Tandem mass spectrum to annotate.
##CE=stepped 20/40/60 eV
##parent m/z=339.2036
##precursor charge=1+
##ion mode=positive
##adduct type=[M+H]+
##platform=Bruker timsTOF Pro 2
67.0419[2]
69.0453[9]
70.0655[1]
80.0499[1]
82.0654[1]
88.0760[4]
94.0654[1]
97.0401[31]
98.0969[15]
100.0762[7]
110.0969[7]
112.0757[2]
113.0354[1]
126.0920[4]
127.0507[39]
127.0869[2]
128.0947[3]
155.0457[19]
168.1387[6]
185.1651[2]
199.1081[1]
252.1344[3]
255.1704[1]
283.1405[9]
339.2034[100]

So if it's [M+H]+, the molecule itself is 339.2036 - 1.0073 = 338.1963 Da.
How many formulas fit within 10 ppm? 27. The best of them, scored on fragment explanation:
C16H26N4O4 +2.7 ppm, 92%
C10H27N8O3P +5.8 ppm, 81%
C21H26N2O2 -9.2 ppm, 73%
C12H28FN6O2P -9.5 ppm, 74%
C14H25F3N4O2 +9.9 ppm, 74%
Note: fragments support C16H26N4O4 best. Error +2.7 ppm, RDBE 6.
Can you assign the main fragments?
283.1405 C12H19N4O4+, loss of C4H8
168.1387 C10H18NO+, loss of C6H9N3O3
155.0457 C6H7N2O3+, loss of C10H20N2O
127.0507 C5H7N2O2+, loss of C11H20N2O2
110.0969 C7H12N+, loss of C9H15N3O4
100.0762 C5H10NO+, loss of C11H17N3O3; methylene-morpholinium
98.0969 C6H12N+, loss of C10H15N3O4
97.0401 C4H5N2O+, loss of C12H22N2O3
69.0453 C3H5N2+, loss of C13H22N2O4
Candidate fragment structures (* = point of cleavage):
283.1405 *C(CN(*)C(=O)COCc1nc(C)no1)N1CCOCC1
168.1387 *CC(CC)C(C*)N1CCOCC1
155.0457 *C(=O)COCc1nc(C)no1
127.0507 *COCc1nc(C)no1
Spectrum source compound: C1CN(C2CN(C(=O)COCc3nc(C)no3)CC2CC)CCO1, C16H26N4O4.
